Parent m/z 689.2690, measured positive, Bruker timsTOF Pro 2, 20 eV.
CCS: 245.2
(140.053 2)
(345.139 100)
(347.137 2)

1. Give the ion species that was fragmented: [2M+H]+
2. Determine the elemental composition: C17H20N4O2S
3. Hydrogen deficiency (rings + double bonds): 10
4. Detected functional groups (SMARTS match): amide, urea, benzene ring, thiazole
5. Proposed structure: Cc1nc(C)c(C(C)NC(=O)c2cccc(N3CCNC3=O)c2)s1
